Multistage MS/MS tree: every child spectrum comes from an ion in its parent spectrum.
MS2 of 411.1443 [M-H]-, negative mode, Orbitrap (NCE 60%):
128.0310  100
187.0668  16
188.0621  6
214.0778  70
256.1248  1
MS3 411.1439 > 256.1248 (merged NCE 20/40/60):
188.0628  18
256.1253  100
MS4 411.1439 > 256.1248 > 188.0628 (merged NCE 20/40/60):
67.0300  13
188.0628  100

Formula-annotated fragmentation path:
C22H18F3N4O- -(C7H3F2NO)-> C15H15FN3- -(C5H8)-> C10H7FN3-
FORMULA: C22H19F3N4O
SMILES: c1cc(F)ccc1-c1nccc(N2CCCC(C(=O)Nc3cc(F)cc(F)c3)C2)n1
